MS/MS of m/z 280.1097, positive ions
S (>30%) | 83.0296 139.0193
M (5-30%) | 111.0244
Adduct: [M+H]+
Formula: C13H14FN3O3
Fragments: 139.0193 C7H4FO2+, 111.0244 C6H4FO+, 83.0296 C5H4F+
Smiles: c1(O)cccc(F)c1C(=O)NC(CC)c1noc(C)n1
Name: 2-fluoro-6-hydroxy-N-[1-(5-methyl-1,2,4-oxadiazol-3-yl)propyl]benzamide
Instrument: Bruker timsTOF Pro 2
Collision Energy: 60 eV
Ccs: 161.2
